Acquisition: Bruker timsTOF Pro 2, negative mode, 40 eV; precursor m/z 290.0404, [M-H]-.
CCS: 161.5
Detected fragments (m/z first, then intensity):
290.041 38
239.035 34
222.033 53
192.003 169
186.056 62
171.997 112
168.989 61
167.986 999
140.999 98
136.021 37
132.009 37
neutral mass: 291.0474
fragments: 222.033 C11H9ClNO2-, 192.003 C7H5ClF2NO-, 186.056 C11H8NO2-, 171.997 C7H4ClFNO-, 167.986 C7H3ClNO2-
formula: C12H12ClF2NO3
rdbe: 6
groups: amide, benzene ring, aryl chloride
smiles: FC(F)Oc1ccc(NC(=O)C2CCCO2)cc1Cl
